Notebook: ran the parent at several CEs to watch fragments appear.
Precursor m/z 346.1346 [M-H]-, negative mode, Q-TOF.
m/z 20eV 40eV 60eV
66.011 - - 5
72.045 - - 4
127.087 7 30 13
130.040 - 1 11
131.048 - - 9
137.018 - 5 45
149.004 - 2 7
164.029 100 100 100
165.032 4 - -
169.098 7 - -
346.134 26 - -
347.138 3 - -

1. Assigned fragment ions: 164.029 C7H6N3S-, 137.018 C6H5N2S-, 127.087 C6H11N2O-
2. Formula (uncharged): C16H21N5O2S
3. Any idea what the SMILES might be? CC(=O)N1CCN(C(=O)CCNc2ncnc3scc(C)c23)CC1
